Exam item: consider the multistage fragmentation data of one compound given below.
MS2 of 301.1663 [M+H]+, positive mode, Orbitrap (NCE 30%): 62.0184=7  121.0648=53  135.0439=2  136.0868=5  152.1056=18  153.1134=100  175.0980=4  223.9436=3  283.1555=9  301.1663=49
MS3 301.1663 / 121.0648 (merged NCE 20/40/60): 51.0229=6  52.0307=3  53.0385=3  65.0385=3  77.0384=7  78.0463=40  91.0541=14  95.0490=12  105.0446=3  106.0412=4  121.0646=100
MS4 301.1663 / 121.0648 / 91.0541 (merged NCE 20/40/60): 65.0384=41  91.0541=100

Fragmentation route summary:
C16H21N4O2+, minus C8H12N4O gives C8H9O+, minus CH2O gives C7H7+
FORMULA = C16H20N4O2
SMILES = COc1ccc(CC(=O)NCc2ccnc(N(C)C)n2)cc1
